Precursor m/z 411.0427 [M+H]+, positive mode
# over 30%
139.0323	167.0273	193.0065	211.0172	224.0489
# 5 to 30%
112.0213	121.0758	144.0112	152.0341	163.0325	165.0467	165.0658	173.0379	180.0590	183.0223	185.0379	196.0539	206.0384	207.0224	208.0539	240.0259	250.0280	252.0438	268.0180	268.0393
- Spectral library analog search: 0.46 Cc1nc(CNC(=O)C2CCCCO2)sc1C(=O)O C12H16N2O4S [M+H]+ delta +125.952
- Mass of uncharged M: 410.0355
- Formulas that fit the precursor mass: C15H14N4O6S2 (-0.1 ppm), C19H13ClF2O6 (-3.5 ppm), C23H7FN2O5 (+3.7 ppm), C13H19N2O7PS2 (-4.2 ppm), C16H7F5N6S (-4.6 ppm); 138 CHNOPSFCl formulas within 5 ppm
- Chemical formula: C15H14N4O6S2
- Formula, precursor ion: C15H15N4O6S2+
- What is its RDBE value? 11
- What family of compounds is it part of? Beta lactams
- Which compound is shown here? ceftibuten
- Propose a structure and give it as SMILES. Nc1nc(C(=CCC(=O)O)C(=O)NC2C(=O)N3C(C(=O)O)=CCSC23)cs1
- Instrument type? Orbitrap ID-X
- Which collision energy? 30% (normalized)
